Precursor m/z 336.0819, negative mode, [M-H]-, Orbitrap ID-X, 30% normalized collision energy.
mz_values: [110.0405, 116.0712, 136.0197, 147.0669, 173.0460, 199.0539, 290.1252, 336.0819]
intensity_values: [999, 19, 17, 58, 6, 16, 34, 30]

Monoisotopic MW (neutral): 337.0896
Calculated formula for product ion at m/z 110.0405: C6H5FN-
From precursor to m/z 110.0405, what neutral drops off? C9H10N2O3S
Determine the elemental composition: C15H16FN3O3S
Double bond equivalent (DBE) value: 9
Q: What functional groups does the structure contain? amide, sulfonamide, benzene ring, pyridine, aryl fluoride
Elucidated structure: CN(C)S(=O)(=O)c1cccc(NC(=O)Cc2ccc(F)cn2)c1
